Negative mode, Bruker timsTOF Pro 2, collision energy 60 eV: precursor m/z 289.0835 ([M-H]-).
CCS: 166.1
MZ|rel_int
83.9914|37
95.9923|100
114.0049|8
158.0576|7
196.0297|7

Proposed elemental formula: C12H16F2N2O2S. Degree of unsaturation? 5. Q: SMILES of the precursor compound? O=C(NCc1nc(CO)cs1)C1CCC(F)(F)CC1.
